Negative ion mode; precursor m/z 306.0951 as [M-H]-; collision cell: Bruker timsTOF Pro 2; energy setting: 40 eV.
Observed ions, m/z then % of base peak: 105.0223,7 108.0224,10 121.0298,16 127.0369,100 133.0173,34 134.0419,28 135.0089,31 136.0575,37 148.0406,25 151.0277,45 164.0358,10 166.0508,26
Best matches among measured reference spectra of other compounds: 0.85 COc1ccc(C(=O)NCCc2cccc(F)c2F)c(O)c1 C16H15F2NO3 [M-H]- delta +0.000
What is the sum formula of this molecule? C16H15F2NO3
Anyone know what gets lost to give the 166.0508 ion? C8H6F2
Does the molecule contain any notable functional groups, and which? amide; phenol; methoxy; benzene ring; aryl fluoride
Annotation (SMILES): COc1ccc(C(=O)NCCc2c(F)cccc2F)c(O)c1
Identify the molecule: N-[2-(2,6-difluorophenyl)ethyl]-2-hydroxy-4-methoxybenzamide
